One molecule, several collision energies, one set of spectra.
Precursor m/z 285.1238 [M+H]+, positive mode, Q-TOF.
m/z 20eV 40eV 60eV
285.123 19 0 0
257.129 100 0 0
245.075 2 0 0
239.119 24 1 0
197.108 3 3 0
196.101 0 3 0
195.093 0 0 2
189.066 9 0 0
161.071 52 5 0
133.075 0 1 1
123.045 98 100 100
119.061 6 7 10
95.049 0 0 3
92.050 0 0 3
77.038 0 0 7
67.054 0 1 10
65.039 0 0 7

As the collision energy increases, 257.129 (C15H17N2O2+) gives way to 123.045 (C7H7O2+) as the dominant ion.
1. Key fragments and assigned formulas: 257.129 C15H17N2O2+, 239.119 C15H15N2O+, 161.071 C9H9N2O+, 123.045 C7H7O2+, 67.054 C5H7+
2. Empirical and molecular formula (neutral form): C16H16N2O3
3. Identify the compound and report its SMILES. Cc1cc(C)c(C(=O)N2c3ccccc3NC(=O)C2C)o1
